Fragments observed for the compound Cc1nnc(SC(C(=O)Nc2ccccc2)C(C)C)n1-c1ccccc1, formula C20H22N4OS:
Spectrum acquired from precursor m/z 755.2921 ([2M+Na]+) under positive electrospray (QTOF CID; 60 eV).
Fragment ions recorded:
mz	389.141	230.061	184.073
Relative intensity	100	8	4
label	C20H22N4NaOS+	C11H13NNaOS+	C10H11NNaO+
